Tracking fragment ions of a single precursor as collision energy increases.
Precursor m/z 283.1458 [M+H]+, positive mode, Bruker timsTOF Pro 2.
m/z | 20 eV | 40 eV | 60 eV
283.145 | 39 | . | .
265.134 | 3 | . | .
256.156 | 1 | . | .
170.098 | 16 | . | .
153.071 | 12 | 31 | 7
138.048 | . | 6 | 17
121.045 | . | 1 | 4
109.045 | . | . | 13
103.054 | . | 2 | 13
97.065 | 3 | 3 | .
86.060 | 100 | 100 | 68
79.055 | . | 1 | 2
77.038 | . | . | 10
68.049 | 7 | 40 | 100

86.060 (C4H8NO+) dominates at low energy and 68.049 (C4H6N+) at high energy.
1. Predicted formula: C14H19FN2O3
2. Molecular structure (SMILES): COc1ccc(CCNC(=O)C2CC(O)CN2)cc1F
